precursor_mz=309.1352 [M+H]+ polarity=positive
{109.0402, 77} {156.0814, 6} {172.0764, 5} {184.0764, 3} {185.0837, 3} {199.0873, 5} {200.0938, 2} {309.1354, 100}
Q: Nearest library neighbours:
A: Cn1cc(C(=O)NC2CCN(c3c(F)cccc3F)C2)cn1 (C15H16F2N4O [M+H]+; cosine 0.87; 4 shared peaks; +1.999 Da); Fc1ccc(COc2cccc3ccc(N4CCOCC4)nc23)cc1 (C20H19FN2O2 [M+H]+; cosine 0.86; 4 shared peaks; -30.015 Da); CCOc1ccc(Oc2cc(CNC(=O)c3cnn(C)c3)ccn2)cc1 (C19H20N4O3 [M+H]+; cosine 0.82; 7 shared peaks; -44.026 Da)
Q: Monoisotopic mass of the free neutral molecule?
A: 308.1273
Q: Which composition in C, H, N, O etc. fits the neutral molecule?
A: C17H16N4O2
Q: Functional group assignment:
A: amide, benzene ring, pyridine, pyrazole
Q: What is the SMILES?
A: Cn1cc(C(=O)NCc2ccnc(Oc3ccccc3)c2)cn1
Q: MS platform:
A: Bruker timsTOF Pro 2
Q: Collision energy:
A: stepped 20/40/60 eV
Q: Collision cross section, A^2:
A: 174.6
